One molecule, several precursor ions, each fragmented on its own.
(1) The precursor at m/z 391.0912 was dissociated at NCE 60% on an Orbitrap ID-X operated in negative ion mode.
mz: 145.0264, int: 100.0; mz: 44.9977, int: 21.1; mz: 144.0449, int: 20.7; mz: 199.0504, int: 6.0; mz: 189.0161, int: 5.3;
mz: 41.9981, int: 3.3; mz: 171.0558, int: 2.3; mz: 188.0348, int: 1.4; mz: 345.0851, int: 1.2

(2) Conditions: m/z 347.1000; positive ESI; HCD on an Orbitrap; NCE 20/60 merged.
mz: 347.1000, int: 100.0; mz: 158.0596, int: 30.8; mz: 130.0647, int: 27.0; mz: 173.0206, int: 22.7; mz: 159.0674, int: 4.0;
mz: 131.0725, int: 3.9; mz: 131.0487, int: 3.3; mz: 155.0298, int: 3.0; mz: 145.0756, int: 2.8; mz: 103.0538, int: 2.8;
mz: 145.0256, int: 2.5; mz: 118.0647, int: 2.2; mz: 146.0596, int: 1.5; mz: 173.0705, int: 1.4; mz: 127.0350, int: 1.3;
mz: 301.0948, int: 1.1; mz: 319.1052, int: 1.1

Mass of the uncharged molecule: 346.0930 from 391.0912 as [M+HCOO]-, 346.0927 from 347.1000 as [M+H]+.
Question: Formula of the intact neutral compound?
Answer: C18H13F3N2O2
Question: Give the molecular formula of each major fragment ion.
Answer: from the [M+HCOO]- precursor, 199.0504 C11H7N2O2-; 145.0264 C7H4F3-; 144.0449 C9H6NO-; 41.9981 CNO-
Question: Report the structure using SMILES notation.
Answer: O=C(NCc1ccc(-c2ccco2)nc1)c1cccc(C(F)(F)F)c1
